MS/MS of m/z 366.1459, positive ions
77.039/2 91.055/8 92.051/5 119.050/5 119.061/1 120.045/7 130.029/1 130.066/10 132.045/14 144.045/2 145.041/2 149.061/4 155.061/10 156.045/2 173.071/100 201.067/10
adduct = [M+H]+
neutral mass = 365.1376
formula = C20H19N3O4
precursor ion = C20H20N3O4+
fragments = 201.067 C11H9N2O2+; 173.071 C10H9N2O+; 155.061 C10H7N2+; 132.045 C8H6NO+; 130.066 C9H8N+; 120.045 C7H6NO+; 119.050 C8H7O+; 91.055 C7H7+
smiles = O=C(CCc1nc2ccccc2c(=O)[nH]1)NCCc1ccc2c(c1)OCO2
instrument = Bruker timsTOF Pro 2
collision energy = 60 eV
ccs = 176.9
